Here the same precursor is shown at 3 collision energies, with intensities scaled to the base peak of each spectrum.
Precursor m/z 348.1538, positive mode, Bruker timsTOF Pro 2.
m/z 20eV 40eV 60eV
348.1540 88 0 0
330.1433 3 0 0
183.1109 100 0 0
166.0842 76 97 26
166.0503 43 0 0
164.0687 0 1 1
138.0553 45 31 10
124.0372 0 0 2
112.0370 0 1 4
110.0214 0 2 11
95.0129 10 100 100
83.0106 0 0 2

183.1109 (C7H14F3N2+) rules the low-energy spectrum, and 95.0129 (C5H3O2+) rules the high-energy one.
Adduct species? [M+H]+
Which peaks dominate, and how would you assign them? 183.1109 C7H14F3N2+; 166.0842 C7H11F3N+; 166.0503 C8H8NO3+; 138.0553 C7H8NO2+; 110.0214 C3H3F3N+; 95.0129 C5H3O2+
Neutral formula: C15H20F3N3O3
Structure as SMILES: CC(NC(=O)c1ccoc1)C(=O)NC1CCCN(CC(F)(F)F)C1
